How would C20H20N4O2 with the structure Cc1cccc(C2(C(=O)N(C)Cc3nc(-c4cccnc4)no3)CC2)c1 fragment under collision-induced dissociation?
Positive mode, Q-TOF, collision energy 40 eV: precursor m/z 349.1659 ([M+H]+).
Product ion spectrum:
78.0338 2% (C5H4N+)
91.0544 18% (C7H7+)
105.0450 77%
115.0546 4% (C9H7+)
116.0623 8% (C9H8+)
121.0399 2%
129.0702 7% (C10H9+)
131.0861 100% (C10H11+)
148.0510 3% (C7H6N3O+)
161.0590 3%
349.1655 3% (C20H21N4O2+)
Collision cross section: 187.4
